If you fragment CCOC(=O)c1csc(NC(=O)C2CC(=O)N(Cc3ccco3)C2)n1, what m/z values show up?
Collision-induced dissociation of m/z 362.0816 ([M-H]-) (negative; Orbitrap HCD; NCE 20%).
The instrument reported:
LARGE (above 30% of base peak): [362.079]
MEDIUM (5-30%): [171.022]
SMALL (below 5%): [57.975]
